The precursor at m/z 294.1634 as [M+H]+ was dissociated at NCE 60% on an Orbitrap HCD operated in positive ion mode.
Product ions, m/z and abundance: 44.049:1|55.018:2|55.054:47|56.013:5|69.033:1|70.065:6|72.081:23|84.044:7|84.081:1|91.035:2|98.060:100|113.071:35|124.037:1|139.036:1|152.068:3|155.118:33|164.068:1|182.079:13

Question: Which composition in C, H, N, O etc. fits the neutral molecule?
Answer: C15H23N3OS
Question: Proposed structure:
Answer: CC(CNC(=O)N1CCCC1)N1CCc2sccc2C1
